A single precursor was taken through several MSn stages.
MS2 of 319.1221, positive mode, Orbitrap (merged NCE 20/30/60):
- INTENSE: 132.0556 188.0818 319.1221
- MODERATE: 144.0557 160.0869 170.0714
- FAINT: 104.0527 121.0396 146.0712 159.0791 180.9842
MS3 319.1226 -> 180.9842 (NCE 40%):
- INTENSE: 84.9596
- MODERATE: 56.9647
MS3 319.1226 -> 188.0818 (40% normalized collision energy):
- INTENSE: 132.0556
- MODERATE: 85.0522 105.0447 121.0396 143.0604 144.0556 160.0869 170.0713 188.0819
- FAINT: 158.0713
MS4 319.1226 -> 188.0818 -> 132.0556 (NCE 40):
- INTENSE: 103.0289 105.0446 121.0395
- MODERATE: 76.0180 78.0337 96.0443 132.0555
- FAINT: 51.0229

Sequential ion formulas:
C15H19N4O2S+ -(C5H9NOS)-> C10H10N3O+ -(C3H4O)-> C7H6N3+
1. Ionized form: [M+H]+
2. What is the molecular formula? C15H18N4O2S
3. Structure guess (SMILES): N#Cc1cccc(N2CCOC(C(=O)N3CCSCC3)C2)n1
4. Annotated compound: 6-[2-(Thiomorpholine-4-carbonyl)morpholin-4-yl]pyridine-2-carbonitrile
